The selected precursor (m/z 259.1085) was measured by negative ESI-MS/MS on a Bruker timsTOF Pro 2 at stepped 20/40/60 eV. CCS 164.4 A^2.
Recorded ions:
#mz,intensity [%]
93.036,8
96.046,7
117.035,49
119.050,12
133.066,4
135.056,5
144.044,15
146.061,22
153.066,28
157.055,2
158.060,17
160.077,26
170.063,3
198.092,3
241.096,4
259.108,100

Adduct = [M-H]-
Formula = C14H16N2O3
Rdbe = 8
Smiles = O=C(NCc1cc2ccccc2o1)C1CC(O)CN1
